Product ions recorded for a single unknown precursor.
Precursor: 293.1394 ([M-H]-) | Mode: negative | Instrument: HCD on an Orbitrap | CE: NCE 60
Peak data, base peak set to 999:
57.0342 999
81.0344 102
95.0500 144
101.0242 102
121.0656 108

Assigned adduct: [M-H]-. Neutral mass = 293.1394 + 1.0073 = 294.1467 Da.
Mass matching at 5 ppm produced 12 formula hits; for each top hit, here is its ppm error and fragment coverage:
C16H22O5 -0.2 ppm, 100%
C14H24F2O2S +0.6 ppm, 100%
C9H22N6O3S -2.5 ppm, 100%
C10H23N4O4P +3.3 ppm, 100%
Parsimony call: C16H22O5 (-0.2 ppm, RDBE 6) beats C14H24F2O2S, which covers the fragments equally but needs more heteroatom kinds.
Interpretation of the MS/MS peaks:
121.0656 C8H9O-, loss of C8H12O4
101.0242 C4H5O3-, loss of C12H16O2
95.0500 C6H7O-, loss of C10H14O4
81.0344 C5H5O-, loss of C11H16O4
57.0342 C3H5O-, loss of C13H16O4
Fragment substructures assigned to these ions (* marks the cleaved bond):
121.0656 *CC=CC1CC(=O)CC1*
101.0242 *C(O)C=CC(=O)O
95.0500 *C=CCCCC(*)=O
81.0344 *C1CC(=O)CC1*
What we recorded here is (E)-4-hydroxy-4-[4-oxo-2-[(E)-6-oxohept-1-enyl]cyclopentyl]but-2-enoic acid, with formula C16H22O5 and SMILES CC(=O)CCCC=CC1CC(=O)CC1C(O)C=CC(=O)O.
Closely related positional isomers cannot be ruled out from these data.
